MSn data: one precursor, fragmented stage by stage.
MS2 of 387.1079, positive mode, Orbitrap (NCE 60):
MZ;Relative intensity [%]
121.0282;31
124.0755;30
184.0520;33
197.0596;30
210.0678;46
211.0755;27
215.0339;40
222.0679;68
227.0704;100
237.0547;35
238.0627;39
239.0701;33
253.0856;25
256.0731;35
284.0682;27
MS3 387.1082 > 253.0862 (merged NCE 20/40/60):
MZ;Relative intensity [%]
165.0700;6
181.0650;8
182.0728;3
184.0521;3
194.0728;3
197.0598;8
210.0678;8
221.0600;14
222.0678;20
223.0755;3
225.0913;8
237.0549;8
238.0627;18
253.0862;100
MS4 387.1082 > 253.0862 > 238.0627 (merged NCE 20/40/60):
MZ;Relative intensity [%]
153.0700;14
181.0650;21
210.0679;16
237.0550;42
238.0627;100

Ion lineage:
C20H19O8+ -(C4H6O5)-> C16H13O3+ -(CH3)-> C15H10O3+
Q: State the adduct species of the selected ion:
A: [M+H]+
Q: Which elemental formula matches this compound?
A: C20H18O8
Q: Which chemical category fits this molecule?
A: Benzene and substituted derivatives / Biphenyls and derivatives
Q: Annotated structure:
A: COc1cc(C2=CC(=O)OC2CC(=O)O)c(OC)c(O)c1-c1ccc(O)cc1
